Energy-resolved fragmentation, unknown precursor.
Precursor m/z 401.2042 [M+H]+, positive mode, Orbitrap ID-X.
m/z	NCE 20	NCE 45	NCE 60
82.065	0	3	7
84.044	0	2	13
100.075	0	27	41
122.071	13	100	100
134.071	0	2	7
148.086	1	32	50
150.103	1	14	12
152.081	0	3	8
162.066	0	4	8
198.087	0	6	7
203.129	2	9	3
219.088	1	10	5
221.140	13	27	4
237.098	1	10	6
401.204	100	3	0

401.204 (C18H25N8O3+) dominates at low energy and 122.071 (C6H8N3+) at high energy.
fragments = 237.098 C10H13N4O3+, 221.140 C11H17N4O+, 219.088 C10H11N4O2+, 150.103 C8H12N3+, 148.086 C8H10N3+, 122.071 C6H8N3+, 100.075 C5H10NO+, 84.044 C4H6NO+
formula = C18H24N8O3
smiles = Cn1c(=O)c2c(ncn2CC(O)CN2CCN(c3ncccn3)CC2)n(C)c1=O
name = 7-{2-hydroxy-3-[4-(2-pyrimidinyl)-1-piperazinyl]propyl}-1,3-dimethyl-3,7-dihydro-1H-purine-2,6-dione
